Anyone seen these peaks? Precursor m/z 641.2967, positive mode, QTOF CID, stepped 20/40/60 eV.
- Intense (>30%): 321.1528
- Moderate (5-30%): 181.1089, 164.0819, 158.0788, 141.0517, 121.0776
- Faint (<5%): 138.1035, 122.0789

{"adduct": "[2M+H]+", "formula": "C16H18F2N4O", "name": "1-[1-(2,6-difluorophenyl)ethyl]-3-(4,5,6,7-tetrahydro-1H-indazol-6-yl)urea", "smiles": "CC(NC(=O)NC1CCc2cn[nH]c2C1)c1c(F)cccc1F"}
